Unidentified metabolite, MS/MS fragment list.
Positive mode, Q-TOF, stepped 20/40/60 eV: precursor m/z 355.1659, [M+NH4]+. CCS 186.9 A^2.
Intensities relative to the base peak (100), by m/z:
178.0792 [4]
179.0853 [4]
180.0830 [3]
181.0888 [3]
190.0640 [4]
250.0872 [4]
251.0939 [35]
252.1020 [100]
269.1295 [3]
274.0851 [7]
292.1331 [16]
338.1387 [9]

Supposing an [M+NH4]+ ion, M works out to 355.1659 - 18.0338 = 337.1321 Da.
The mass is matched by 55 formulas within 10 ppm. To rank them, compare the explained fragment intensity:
C13H19N7O2S -0.1 ppm, 96%
C20H19NO4 +2.0 ppm, 96%
C18H16FN5O -5.4 ppm, 96%
C13H16FN7O3 +6.6 ppm, 96%
C10H17F2N7O4 +3.2 ppm, 94%
Tied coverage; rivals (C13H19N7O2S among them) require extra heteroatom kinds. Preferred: C20H19NO4, +2.0 ppm, RDBE 12.
My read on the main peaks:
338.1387 C20H20NO4+, loss of ammonia from the adduct (H3N)
292.1331 C19H18NO2+, loss of CH5NO2
274.0851 C18H12NO2+, loss of C2H11NO2
252.1020 C16H14NO2+, loss of C4H9NO2
251.0939 C16H13NO2+, loss of C4H10NO2
250.0872 C16H12NO2+, loss of C4H11NO2
190.0640 C14H8N+, loss of C6H15NO4
179.0853 C14H11+, loss of C6H12N2O4
178.0792 C14H10+, loss of C6H13N2O4
Parts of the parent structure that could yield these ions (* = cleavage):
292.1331 *C(C)(C)Oc1cc2c(cc1-c1ccc(C)c(C#N)c1)CCO2
252.1020 *Oc1cc2c(cc1-c1ccc(C)c(C#N)c1)CCO2
251.0939 *Oc1cc2c(cc1-c1ccc(C)c(C#N)c1)CCO2
250.0872 *Oc1cc2c(cc1-c1ccc(C)c(C#N)c1)CCO2
It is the C20H19NO4 compound drawn as N#Cc1cc(-c2cc3c(cc2OC(C)(C)C(=O)O)OCC3)ccc1C.
